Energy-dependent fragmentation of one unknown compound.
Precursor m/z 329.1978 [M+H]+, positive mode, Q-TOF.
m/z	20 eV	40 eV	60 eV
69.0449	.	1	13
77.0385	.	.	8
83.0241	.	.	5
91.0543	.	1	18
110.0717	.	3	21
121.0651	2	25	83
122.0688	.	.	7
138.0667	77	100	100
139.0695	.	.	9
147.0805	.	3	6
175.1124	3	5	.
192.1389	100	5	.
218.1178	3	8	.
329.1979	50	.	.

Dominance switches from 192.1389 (C12H18NO+) to 138.0667 (C6H8N3O+) across the collision energy range.
fragments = 192.1389 C12H18NO+; 138.0667 C6H8N3O+; 121.0651 C8H9O+; 110.0717 C5H8N3+; 91.0543 C7H7+; 69.0449 C3H5N2+
formula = C18H24N4O2
smiles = O(C)c1ccc(CC2CCCN2C(=O)Nc2cc(C)nn2C)cc1
